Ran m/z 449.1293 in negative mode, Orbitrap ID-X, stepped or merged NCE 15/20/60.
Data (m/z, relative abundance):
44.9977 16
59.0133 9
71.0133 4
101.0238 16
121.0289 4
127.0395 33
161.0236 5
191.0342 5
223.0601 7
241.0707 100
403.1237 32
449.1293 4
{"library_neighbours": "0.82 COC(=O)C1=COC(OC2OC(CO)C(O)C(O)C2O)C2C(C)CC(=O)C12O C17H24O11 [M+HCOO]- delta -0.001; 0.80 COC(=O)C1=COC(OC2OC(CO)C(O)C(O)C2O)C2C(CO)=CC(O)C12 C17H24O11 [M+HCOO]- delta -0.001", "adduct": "[M+HCOO]-", "neutral_mass": "404.1319", "formula": "C17H24O11", "smiles": "COC(=O)C1=COC(OC2OC(CO)C(O)C(O)C2O)C2C1C=CC2(O)CO", "name": "Gardenoside"}
